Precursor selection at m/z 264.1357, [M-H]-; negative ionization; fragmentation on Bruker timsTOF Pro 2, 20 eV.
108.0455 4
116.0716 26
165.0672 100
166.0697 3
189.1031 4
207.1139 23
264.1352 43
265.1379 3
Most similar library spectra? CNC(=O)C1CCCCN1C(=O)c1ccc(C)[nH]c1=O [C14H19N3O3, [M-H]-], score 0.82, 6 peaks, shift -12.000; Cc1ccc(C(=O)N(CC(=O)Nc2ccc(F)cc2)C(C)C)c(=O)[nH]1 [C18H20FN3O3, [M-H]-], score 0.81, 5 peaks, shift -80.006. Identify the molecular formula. C13H19N3O3. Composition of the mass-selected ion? C13H18N3O3-. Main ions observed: 207.1139 C11H15N2O2-, 165.0672 C8H9N2O2-, 108.0455 C6H6NO-. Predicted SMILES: CCCN(CC(=O)NC)C(=O)c1ccc(C)[nH]c1=O.
